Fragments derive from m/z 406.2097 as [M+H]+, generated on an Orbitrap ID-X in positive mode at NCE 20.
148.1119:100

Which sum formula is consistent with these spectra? C22H26F3N3O. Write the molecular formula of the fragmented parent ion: C22H27F3N3O+. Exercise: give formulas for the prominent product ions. 148.1119 C10H14N+. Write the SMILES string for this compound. CC(NC(=O)C1CNCC1c1ccc(C(F)(F)F)cc1)c1ccc(N(C)C)cc1.
